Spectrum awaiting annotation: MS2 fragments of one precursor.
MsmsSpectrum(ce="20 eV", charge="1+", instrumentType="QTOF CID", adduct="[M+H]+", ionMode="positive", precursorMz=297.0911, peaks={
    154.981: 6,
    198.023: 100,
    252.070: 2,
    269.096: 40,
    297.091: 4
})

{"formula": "C13H16N2O4S", "smiles": "CC(C)C1C(=O)NCCN1C(=O)c1ccc(C(=O)O)s1"}
